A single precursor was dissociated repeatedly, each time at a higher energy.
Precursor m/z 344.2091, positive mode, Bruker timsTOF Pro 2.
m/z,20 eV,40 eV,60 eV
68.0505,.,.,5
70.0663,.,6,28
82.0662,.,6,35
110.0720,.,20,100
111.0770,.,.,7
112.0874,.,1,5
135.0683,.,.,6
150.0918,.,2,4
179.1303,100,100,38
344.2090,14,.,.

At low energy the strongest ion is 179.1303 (C9H15N4+), but at high energy 110.0720 (C5H8N3+) outgrows it.
ADDUCT: [M+H]+
FORMULA: C18H25N5O2
SMILES: CCc1nc(CN2CCCC2C(=O)Nc2cc(C)ccc2OC)n[nH]1
NAME: 1-[(5-ethyl-1H-1,2,4-triazol-3-yl)methyl]-N-(2-methoxy-5-methylphenyl)pyrrolidine-2-carboxamide
